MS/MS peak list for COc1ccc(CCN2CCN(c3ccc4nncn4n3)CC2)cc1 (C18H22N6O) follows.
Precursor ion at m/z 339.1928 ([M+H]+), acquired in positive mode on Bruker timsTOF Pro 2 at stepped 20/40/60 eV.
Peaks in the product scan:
339.193 <100> C18H23N6O+
135.081 <80> C9H11O+
105.070 <31> C8H9+
103.055 <14> C8H7+
121.054 <13>
79.054 <12> C6H7+
77.039 <10> C6H5+
120.057 <8>
Collision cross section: 183.6
